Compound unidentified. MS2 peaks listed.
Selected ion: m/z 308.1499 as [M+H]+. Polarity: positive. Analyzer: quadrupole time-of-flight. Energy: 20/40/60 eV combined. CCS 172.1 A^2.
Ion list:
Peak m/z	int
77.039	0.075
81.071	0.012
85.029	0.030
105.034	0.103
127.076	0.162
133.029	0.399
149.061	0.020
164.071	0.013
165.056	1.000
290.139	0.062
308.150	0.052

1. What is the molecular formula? C16H21NO5
2. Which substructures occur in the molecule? carboxylic acid, amide, methoxy, benzene ring
3. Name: 2-methoxy-5-{[3-(oxolan-2-yl)propanamido]methyl}benzoic acid
4. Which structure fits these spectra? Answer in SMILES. COc1ccc(CNC(=O)CCC2CCCO2)cc1C(=O)O
